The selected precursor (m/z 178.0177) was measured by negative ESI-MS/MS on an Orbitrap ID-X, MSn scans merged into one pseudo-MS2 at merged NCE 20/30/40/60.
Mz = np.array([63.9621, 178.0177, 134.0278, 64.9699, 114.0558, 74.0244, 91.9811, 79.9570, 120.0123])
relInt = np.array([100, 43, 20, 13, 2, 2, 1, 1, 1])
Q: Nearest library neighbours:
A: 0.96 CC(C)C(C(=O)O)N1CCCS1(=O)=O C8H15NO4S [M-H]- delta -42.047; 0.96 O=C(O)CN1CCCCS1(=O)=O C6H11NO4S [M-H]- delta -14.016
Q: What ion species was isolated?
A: [M-H]-
Q: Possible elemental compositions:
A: C8H6ClN3 (-0.3 ppm), C5H9NO4S (-1.4 ppm), C6H2FN5O (+3.6 ppm)
Q: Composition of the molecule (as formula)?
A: C5H9NO4S
Q: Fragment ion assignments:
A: 134.0278 C4H8NO2S-, 64.9699 HO2S-, 63.9621 O2S-
Q: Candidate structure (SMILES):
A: O=C(O)CN1CCCS1(=O)=O
